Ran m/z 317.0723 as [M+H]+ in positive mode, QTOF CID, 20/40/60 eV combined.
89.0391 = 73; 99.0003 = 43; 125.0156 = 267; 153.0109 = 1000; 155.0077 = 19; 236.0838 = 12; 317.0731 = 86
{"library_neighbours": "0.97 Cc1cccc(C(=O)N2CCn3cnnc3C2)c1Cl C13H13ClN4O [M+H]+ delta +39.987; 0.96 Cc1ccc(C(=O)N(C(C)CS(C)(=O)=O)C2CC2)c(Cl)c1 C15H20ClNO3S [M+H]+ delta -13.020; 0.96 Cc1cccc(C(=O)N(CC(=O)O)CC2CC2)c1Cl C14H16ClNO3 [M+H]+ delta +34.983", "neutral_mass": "316.0648", "formula": "C13H17ClN2O3S", "groups": "amide, sulfonamide, benzene ring, piperidine, aryl chloride", "smiles": "Cc1ccc(C(=O)N2CCCC(S(N)(=O)=O)C2)c(Cl)c1", "name": "1-(2-chloro-4-methylbenzoyl)piperidine-3-sulfonamide"}
